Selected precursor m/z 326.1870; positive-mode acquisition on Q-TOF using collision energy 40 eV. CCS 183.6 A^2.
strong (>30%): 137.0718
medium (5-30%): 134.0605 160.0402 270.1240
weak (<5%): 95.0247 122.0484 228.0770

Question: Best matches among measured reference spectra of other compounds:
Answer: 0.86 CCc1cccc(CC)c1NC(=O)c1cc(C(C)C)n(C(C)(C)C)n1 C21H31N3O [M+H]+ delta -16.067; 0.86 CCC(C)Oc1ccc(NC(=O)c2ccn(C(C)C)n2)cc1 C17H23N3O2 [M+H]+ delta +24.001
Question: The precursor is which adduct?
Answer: [M+H-NH3]+
Question: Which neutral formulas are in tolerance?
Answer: C19H26N4O2 (+2.0 ppm), C12H31N4O5P (+9.0 ppm), C24H26N2 (-9.7 ppm); 35 CHNOPSFCl formulas within 10 ppm
Question: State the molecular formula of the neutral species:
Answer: C19H26N4O2
Question: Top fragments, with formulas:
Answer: 270.1240 C15H16N3O2+, 160.0402 C9H6NO2+, 137.0718 C7H9N2O+
Question: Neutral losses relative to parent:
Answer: C4H8 (butene) to 270.1240
Question: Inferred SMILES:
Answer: Cc1cccc(NC(=O)c2cc(C(C)C)n(C(C)(C)C)n2)c1C(N)=O
